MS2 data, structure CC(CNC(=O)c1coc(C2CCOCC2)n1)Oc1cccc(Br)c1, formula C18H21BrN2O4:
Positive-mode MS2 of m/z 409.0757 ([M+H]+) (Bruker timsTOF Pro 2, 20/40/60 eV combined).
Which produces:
BEGIN PEAKS
• 79.055 (rel. 2)
• 94.065 (rel. 7)
• 96.081 (rel. 4)
• 106.065 (rel. 5)
• 122.060 (rel. 6)
• 123.068 (rel. 2)
• 124.076 (rel. 5)
• 134.062 (rel. 5)
• 150.055 (rel. 11)
• 152.071 (rel. 10)
• 162.055 (rel. 5)
• 180.066 (rel. 65)
• 198.077 (rel. 5)
• 219.114 (rel. 3)
• 237.124 (rel. 100)
• 409.076 (rel. 24)
END PEAKS
